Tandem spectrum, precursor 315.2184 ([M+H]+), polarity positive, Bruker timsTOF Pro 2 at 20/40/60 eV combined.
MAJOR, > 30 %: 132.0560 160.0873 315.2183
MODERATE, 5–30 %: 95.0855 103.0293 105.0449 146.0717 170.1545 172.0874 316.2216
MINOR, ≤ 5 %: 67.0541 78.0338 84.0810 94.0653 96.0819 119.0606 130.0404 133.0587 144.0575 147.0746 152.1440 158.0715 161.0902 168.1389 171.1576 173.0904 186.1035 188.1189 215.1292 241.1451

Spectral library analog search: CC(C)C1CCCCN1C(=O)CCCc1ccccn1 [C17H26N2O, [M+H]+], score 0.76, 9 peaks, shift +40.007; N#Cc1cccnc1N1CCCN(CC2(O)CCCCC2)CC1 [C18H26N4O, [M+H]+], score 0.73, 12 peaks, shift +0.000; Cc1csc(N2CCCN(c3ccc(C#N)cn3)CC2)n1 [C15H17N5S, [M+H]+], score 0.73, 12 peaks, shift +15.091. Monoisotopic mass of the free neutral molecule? 314.2107. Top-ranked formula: C18H26N4O. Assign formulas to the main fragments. 172.0874 C10H10N3+; 170.1545 C10H20NO+; 160.0873 C9H10N3+; 146.0717 C8H8N3+; 132.0560 C7H6N3+; 105.0449 C6H5N2+; 103.0293 C6H3N2+; 95.0855 C7H11+. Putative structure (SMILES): CC1(C)CCC(CN2CCCN(c3ncccc3C#N)CC2)O1.
